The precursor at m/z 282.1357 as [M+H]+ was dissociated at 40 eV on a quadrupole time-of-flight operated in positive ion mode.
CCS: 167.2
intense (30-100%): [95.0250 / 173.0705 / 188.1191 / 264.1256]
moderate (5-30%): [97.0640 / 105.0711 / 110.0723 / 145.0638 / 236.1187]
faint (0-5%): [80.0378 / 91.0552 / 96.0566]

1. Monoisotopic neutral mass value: 281.1277
2. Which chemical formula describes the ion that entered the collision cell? C15H16N5O+
3. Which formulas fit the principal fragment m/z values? 264.1256 C15H14N5+, 188.1191 C11H14N3+, 110.0723 C5H8N3+, 105.0711 C8H9+, 95.0250 C4H3N2O+
4. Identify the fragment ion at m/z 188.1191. C11H14N3+
5. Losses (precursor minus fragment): H2O (water) to 264.1256
6. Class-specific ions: 91.0552 = benzyl/tropylium
7. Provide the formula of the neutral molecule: C15H15N5O
8. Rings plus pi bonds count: 11
9. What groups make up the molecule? amide, benzene ring, pyrazole
10. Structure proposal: O=C(Nc1cc(CCc2ccccc2)n[nH]1)c1cc[nH]n1
